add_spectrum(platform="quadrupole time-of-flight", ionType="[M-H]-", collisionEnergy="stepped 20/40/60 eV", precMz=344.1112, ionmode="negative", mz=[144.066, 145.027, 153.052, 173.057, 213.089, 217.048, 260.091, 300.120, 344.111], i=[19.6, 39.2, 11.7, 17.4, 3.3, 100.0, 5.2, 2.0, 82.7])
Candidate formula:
C16H18F3NO4
Output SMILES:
O=C(O)CC1CN(C(=O)CCc2ccc(C(F)(F)F)cc2)CCO1
